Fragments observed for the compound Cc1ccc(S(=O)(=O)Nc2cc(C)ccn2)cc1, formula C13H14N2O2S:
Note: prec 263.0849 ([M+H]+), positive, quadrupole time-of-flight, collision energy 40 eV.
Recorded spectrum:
80.050 49 = C5H6N+; 81.058 40; 91.055 68 = C7H7+; 92.053 7; 107.061 4 = C6H7N2+; 108.069 100 = C6H8N2+; 137.030 2; 182.085 13
196.101 5; 197.109 34
Collision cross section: 158.6
